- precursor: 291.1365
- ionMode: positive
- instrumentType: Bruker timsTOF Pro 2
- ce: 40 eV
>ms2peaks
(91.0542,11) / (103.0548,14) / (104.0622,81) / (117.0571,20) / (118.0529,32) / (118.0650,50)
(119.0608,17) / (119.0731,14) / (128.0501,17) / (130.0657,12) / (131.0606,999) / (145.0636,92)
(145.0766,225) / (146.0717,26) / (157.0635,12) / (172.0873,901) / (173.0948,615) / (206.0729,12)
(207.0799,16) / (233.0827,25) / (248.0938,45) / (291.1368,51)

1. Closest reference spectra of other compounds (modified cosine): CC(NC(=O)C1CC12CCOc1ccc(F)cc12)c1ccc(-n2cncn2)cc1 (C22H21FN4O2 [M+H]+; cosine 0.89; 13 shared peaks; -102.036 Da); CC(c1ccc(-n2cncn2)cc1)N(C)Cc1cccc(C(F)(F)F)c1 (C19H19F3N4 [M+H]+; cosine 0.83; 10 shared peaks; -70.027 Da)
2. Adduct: [M+H]+
3. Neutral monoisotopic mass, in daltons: 290.1280
4. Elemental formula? C16H14N6
5. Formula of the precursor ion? C16H15N6+
6. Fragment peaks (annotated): 248.0938 C14H10N5+; 173.0948 C10H11N3+; 172.0873 C10H10N3+; 145.0636 C8H7N3+; 131.0606 C8H7N2+; 118.0650 C8H8N+; 118.0529 C7H6N2+; 104.0622 C8H8+
7. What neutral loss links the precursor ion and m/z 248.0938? C2H5N
8. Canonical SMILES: CC(Nc1ncccc1C#N)c1ccc(-n2cncn2)cc1
